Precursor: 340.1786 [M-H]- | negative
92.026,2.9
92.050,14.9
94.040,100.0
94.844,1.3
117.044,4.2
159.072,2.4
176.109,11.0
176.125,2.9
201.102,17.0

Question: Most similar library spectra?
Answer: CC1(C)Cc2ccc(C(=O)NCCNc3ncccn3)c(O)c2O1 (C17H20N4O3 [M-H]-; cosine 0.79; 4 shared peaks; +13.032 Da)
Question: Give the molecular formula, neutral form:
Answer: C18H23N5O2
Question: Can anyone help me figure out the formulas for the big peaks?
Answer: 201.102 C12H13N2O-, 176.109 C11H14NO-, 117.044 C7H5N2-, 94.040 C4H4N3-, 92.050 C6H6N-
Question: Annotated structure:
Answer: CC(C)(C)C(=O)Nc1ccccc1C(=O)NCCNc1ncccn1
Question: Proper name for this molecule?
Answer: 2-(2,2-dimethylpropanamido)-N-{2-[(pyrimidin-2-yl)amino]ethyl}benzamide
Question: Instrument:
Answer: Bruker timsTOF Pro 2
Question: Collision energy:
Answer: 60 eV
Question: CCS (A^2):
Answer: 211.0
